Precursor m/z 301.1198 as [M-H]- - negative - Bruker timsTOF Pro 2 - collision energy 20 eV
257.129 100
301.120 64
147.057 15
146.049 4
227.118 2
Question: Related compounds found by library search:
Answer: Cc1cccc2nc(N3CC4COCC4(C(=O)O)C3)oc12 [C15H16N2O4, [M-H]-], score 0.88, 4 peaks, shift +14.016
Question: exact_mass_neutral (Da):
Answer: 302.1267
Question: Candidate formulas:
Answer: C16H18N2O4 (+1.4 ppm), C10H24Cl2N4O2 (-1.8 ppm), C9H23FN4O2S2 (+8.0 ppm), C12H24ClFO5 (-8.5 ppm), C14H17F3N2O2 (+9.5 ppm); 41 CHNOPSFCl formulas within 10 ppm
Question: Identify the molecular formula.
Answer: C16H18N2O4
Question: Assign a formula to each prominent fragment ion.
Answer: 257.129 C15H17N2O2-, 147.057 C8H7N2O-, 146.049 C8H6N2O-
Question: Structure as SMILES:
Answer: Cc1ccc2oc(N3CC4COCCC4(C(=O)O)C3)nc2c1
